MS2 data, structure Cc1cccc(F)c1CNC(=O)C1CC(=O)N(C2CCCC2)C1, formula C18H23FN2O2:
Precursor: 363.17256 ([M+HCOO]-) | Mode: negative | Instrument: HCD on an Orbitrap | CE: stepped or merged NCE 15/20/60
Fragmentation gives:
small peaks (<5%): 146.06052. mid-size peaks (5-30%): 317.16707 98.02417. big peaks (>30%): 44.99770.
